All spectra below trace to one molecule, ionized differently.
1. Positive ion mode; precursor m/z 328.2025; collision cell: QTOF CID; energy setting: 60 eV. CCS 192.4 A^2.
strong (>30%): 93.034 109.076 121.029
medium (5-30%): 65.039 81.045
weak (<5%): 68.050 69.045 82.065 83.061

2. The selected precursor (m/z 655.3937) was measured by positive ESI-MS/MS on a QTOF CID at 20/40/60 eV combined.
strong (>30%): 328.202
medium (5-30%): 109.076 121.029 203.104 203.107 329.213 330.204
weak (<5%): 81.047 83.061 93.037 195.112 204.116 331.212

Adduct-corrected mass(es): 327.1952 from 328.2025 as [M+H]+, 327.1932 from 655.3937 as [2M+H]+.
Formula: C19H25N3O2
Fragments: from the [2M+H]+ precursor, 328.202 C19H26N3O2+, 203.107 C13H15O2+, 121.029 C7H5O2+, 109.076 C6H9N2+
Smiles: CC(NC(=O)c1ccc(OC2CCCCC2)cc1)c1nccn1C
Name: 4-(cyclohexyloxy)-N-[1-(1-methyl-1H-imidazol-2-yl)ethyl]benzamide
